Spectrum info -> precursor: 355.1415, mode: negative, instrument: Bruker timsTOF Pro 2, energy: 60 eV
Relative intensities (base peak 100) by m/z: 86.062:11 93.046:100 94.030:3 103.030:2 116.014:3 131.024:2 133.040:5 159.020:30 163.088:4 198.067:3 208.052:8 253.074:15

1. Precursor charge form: [M-H]-
2. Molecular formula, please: C18H20N4O4
3. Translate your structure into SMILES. n1ccc(C(=O)Nc2cccc(NC(=O)OC)c2)cc1NC(=O)C(C)C
4. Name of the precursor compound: methyl N-{3-[2-(2-methylpropanamido)pyridine-4-amido]phenyl}carbamate
